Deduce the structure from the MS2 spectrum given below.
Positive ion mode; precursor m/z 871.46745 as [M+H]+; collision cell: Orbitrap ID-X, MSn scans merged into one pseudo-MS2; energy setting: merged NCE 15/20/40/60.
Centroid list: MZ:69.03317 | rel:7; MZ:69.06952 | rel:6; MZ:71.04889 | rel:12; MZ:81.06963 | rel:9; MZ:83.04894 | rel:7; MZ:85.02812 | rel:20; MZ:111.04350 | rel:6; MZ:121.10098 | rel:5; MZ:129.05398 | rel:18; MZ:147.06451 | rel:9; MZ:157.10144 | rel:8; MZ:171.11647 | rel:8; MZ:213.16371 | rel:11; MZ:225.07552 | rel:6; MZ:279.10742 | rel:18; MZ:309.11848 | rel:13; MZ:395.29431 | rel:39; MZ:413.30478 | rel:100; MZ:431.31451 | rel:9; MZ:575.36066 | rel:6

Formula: C44H70O17
Smiles: CC1CCC2(OC1)OC1CC3C4CC=C5CC(OC6OC(CO)C(OC7OCC(O)C(O)C7O)C(O)C6OC6OC(C)C(O)C(O)C6O)CCC5(C)C4CCC3(C)C1(O)C2C
Name: 17-Hydroxy sprengerinin C
